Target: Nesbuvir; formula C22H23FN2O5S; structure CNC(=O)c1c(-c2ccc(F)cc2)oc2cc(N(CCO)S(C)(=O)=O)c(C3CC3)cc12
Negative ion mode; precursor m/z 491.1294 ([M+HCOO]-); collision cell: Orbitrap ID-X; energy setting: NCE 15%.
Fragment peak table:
INTENSE [above 30% of base peak]: [445.1230]
MODERATE [5-30%]: [324.1026	44.9978	388.1009	312.1021	367.1448]
FAINT [below 5%]: [491.1284]
